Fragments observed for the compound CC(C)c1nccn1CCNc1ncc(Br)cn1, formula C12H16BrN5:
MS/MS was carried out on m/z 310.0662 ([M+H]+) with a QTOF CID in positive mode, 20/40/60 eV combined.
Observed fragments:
94.0532 : 3 = C5H6N2+
111.0921 : 9 = C6H11N2+
120.0560 : 2 = C6H6N3+
121.0637 : 2 = C6H7N3+
156.9400 : 4 = C4H2BrN2+
157.9602 : 11
158.9574 : 3 = C4H4BrN2+
172.9713 : 9
173.9668 : 7 = C4H5BrN3+
199.9820 : 100 = C6H7BrN3+
310.0665 : 15 = C12H17BrN5+
